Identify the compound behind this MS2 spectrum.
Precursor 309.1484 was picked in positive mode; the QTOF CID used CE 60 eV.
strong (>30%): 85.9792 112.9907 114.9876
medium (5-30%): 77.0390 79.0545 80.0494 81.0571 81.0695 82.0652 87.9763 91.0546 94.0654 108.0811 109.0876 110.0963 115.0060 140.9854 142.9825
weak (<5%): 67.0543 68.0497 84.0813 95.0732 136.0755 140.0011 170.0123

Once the [M+H]+ adduct is accounted for, M = 309.1484 - 1.0073 = 308.1411 Da.
36 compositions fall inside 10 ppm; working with C15H21ClN4O (+2.4 ppm; RDBE 7).
Fragment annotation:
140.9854 C5H2ClN2O+, loss of C10H20N2
112.9907 C4H2ClN2+, loss of C11H20N2O
110.0963 C7H12N+, loss of C8H10ClN3O
108.0811 C7H10N+, loss of C8H12ClN3O
91.0546 C7H7+, loss of C8H15ClN4O
82.0652 C5H8N+, loss of C10H14ClN3O
81.0695 C6H9+, loss of C9H13ClN4O
79.0545 C6H7+, loss of C9H15ClN4O
77.0390 C6H5+, loss of C9H17ClN4O
Annotation: CC(C)N1C2CCC1CN(C(=O)c1ncncc1Cl)CC2, C15H21ClN4O
